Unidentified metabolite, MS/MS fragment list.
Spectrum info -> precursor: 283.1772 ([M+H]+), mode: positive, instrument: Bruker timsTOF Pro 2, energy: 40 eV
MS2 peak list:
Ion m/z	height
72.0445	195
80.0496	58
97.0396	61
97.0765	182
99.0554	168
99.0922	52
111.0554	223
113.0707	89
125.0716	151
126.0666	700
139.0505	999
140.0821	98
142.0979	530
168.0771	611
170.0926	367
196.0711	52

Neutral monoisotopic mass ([M+H]+): 283.1772 - 1.0073 = 282.1699 Da
With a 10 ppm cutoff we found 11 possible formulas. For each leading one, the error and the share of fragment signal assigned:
C13H22N4O3 +2.6 ppm, 100%
C11H27N2O4P -3.3 ppm, 56%
C8H23ClN8O +5.6 ppm, 50%
C11H19FN8 -6.2 ppm, 36%
With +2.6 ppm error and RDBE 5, C13H22N4O3 fits the fragments better than the alternatives.
Interpreting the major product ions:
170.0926 C7H12N3O2+, loss of C6H11NO
168.0771 C7H10N3O2+, loss of C6H13NO
142.0979 C6H12N3O+, loss of C7H11NO2
139.0505 C6H7N2O2+, loss of C7H16N2O
126.0666 C5H8N3O+, loss of C8H15NO2
111.0554 C5H7N2O+, loss of C8H16N2O2
72.0445 C3H6NO+, loss of C10H17N3O2
Thus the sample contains N-ethyl-6,7-dioxo-N-(propan-2-yl)-octahydro-1H-[1,4]diazino[1,2-a]pyrazine-2-carboxamide (C13H22N4O3), drawn as CCN(C(=O)N1CCN2C(=O)C(=O)NCC2C1)C(C)C.
